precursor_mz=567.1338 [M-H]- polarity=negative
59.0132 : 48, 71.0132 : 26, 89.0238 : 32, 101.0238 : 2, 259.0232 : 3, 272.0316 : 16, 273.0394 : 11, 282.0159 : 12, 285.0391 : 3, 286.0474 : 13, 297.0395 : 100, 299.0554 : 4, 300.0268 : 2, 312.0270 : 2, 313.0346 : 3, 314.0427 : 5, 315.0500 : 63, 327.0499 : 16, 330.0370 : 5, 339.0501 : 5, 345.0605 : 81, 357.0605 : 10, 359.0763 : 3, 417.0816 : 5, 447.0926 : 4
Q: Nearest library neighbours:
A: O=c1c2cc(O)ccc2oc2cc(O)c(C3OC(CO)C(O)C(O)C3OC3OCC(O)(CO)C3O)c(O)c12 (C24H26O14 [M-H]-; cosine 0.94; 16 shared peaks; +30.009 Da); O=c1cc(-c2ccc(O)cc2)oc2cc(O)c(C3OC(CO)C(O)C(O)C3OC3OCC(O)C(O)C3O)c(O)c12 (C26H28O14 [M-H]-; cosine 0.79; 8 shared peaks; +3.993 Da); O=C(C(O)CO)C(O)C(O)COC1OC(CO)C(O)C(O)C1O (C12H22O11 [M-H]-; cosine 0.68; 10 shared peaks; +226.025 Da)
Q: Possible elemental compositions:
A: C24H32Cl2F6O2S (+1.1 ppm), C25H28O15 (-3.1 ppm), C18H27F2N8O7PS (-3.2 ppm); 389 CHNOPSFCl formulas within 5 ppm
Q: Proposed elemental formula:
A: C25H28O15
Q: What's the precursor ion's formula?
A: C25H27O15-
Q: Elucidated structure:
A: COc1cc2c(=O)c3c(O)c(C4OC(CO)C(O)C(O)C4OC4OCC(O)(CO)C4O)c(O)cc3oc2cc1O
Q: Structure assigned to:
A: Polygalaxanthone XI
Q: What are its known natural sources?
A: Polygala tenuifolia
Q: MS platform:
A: Orbitrap ID-X
Q: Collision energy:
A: 45% (normalized)
